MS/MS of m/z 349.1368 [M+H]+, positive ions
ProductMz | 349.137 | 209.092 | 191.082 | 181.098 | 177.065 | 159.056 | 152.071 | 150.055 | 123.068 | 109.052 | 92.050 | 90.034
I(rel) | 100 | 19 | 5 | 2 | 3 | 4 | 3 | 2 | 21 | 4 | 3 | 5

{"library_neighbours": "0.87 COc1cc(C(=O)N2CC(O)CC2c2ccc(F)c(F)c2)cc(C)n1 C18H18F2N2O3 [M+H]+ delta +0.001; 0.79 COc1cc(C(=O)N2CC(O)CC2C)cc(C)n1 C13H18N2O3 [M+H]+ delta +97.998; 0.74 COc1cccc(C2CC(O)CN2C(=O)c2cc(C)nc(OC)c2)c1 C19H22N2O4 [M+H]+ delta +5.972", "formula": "C18H18F2N2O3", "fragments": "209.092 C10H13N2O3+, 123.068 C7H9NO+, 90.034 C6H4N+", "smiles": "COc1cc(C(=O)N2CC(O)CC2c2cc(F)ccc2F)cc(C)n1", "instrument": "Bruker timsTOF Pro 2", "collision_energy": "20/40/60 eV combined", "ccs": "174.4"}
